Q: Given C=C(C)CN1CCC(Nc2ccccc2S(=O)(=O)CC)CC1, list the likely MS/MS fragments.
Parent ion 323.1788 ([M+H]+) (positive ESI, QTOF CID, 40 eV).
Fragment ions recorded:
m/e, Height, annotation
138.128, 100, C9H16N+
136.113, 7, C9H14N+
123.105, 4, C8H13N+
110.097, 10, C7H12N+
108.081, 4, C7H10N+
96.082, 3, C6H10N+
84.082, 16, C5H10N+
82.066, 6, C5H8N+
CCS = 169.6
